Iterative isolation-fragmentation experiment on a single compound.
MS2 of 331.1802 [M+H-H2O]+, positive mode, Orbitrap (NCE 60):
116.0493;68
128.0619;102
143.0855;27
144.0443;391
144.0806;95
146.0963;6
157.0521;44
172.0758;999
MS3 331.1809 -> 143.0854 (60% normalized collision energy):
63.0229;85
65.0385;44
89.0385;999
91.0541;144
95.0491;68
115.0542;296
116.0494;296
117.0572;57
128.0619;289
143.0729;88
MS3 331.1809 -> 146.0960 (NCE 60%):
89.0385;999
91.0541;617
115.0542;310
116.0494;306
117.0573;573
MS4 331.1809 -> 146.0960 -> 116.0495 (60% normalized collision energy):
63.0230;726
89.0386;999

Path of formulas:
C22H23N2O+ -(C11H12N2O)-> C11H11+
C22H23N2O+ -(C12H11NO)-> C10H12N+ -(C2H6)-> C8H6N+
{"formula": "C22H24N2O2", "smiles": "c1cccc(C(O)C2(CNC(=O)c3cn(CC)c4ccccc34)CC2)c1"}
